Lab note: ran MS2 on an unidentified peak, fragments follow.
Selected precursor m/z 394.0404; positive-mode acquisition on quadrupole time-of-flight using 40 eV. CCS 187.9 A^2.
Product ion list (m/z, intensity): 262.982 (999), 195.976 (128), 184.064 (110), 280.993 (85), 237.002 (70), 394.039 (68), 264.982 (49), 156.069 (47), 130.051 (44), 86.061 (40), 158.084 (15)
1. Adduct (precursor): [M+H]+
2. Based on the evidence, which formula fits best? C16H16BrN3O4
3. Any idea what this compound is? 4-[1-(3-bromophenyl)-5-methyl-1H-pyrazole-4-carbonyl]morpholine-3-carboxylic acid
4. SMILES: Cc1c(C(=O)N2CCOCC2C(=O)O)cnn1-c1cccc(Br)c1
